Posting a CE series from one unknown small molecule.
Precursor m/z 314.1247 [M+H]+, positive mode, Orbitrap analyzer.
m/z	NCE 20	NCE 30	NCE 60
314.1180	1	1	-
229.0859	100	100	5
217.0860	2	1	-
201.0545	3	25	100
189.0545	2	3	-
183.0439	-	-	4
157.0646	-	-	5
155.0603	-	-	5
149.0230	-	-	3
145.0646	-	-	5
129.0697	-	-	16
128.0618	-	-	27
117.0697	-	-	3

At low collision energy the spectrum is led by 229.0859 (C14H13O3+); at high energy, 201.0545 (C12H9O3+) takes over.
Assigned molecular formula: C15H15N5O3
Annotated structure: CCOC(=O)c1ccc(-c2ccc(CNc3nn[nH]n3)o2)cc1
